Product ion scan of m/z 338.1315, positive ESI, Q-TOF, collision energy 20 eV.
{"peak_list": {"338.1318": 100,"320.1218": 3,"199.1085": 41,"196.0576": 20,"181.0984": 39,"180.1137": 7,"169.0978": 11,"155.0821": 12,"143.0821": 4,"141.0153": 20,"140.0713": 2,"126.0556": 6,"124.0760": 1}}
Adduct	[M+H]+
Neutral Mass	337.1238
Precursor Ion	C16H18F2N3O3+
Fragments	196.0576 C10H8F2NO+, 143.0821 C6H11N2O2+, 141.0153 C7H3F2O+
Formula	C16H17F2N3O3
Rdbe	9
Groups	amide, lactam, benzene ring, aryl fluoride
Smiles	CNC(=O)C1CC(=O)N(C2CN(C(=O)c3ccc(F)cc3F)C2)C1
